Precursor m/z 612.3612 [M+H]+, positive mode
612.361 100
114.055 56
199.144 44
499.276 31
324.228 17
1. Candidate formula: C29H49N5O9
2. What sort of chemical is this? Depsipeptides
3. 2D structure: CCC(C)C1NC(=O)C2CCCN2C(=O)C(CC(O)CO)OC(=O)CCNC(=O)C(C)N(C)C(=O)C(C(C)C)N(C)C1=O
4. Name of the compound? Destruxin Ed1
5. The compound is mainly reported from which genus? Metarhizium
6. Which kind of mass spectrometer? Orbitrap ID-X
7. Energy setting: NCE 20%
